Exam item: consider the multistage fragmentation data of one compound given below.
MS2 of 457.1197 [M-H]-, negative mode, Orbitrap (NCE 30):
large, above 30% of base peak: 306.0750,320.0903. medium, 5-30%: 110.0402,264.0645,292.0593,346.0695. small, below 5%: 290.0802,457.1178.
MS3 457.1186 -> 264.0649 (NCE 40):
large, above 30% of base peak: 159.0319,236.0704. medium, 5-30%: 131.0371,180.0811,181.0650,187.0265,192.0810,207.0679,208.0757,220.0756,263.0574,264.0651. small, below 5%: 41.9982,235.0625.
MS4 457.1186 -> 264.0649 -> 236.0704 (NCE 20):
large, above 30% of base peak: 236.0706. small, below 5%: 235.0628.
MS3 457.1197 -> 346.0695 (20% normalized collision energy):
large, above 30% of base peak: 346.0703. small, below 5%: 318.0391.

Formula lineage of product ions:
C26H18FN2O5- -(C10H8FNO2)-> C16H10NO3- -(CO)-> C15H10NO2-
1. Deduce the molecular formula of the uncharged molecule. C26H19FN2O5
2. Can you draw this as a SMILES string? c1c2c(cc3c1c(=O)c(C(=O)c1ccccc1)cn3CC(=O)Nc1ccc(F)cc1)OCCO2
